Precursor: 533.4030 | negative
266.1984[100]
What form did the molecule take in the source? [2M-H]-
Monoisotopic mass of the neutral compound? 267.2059
Give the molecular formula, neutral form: C13H25N5O
Which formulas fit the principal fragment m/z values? 266.1984 C13H24N5O-
Instrument: Bruker timsTOF Pro 2
Collision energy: 20 eV
Collision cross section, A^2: 252.4
